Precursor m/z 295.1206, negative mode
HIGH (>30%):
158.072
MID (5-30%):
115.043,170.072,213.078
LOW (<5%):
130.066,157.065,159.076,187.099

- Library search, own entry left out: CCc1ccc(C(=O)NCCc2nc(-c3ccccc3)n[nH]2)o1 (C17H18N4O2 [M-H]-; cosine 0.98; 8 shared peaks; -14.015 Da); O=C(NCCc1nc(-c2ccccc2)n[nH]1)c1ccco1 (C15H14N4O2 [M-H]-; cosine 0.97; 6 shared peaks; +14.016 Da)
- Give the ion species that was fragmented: [M-H]-
- What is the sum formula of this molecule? C16H16N4O2
- Annotate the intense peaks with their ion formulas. 213.078 C11H9N4O-, 170.072 C10H8N3-, 158.072 C9H8N3-
- SMILES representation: Cc1ccoc1C(=O)NCCc1nc(-c2ccccc2)n[nH]1
- MS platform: Bruker timsTOF Pro 2
- Collision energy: 40 eV
- Collision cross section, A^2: 174.7
